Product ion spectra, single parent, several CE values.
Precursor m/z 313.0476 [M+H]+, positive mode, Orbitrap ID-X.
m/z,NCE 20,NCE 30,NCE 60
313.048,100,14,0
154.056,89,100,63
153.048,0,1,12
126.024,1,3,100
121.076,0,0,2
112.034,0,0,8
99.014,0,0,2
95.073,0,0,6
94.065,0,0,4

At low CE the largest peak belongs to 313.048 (C13H14FN2O2S2+); by high CE, 126.024 (C5H6N2S+) is largest.
1. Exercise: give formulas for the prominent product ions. 154.056 C7H10N2S+, 153.048 C7H9N2S+, 126.024 C5H6N2S+
2. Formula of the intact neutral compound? C13H13FN2O2S2
3. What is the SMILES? O=S(=O)(Nc1nc2c(s1)CCCC2)c1ccc(F)cc1
